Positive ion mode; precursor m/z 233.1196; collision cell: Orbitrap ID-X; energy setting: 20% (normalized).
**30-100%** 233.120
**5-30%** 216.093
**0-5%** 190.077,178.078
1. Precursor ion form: [M+H]+
2. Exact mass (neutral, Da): 232.1124
3. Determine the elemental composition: C12H13FN4
4. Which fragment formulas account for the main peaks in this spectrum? 216.093 C12H11FN3+; 190.077 C10H9FN3+
5. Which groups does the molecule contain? primary amine, benzene ring, aryl fluoride
6. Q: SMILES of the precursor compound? NC1CCc2nnc(-c3ccccc3F)n2C1
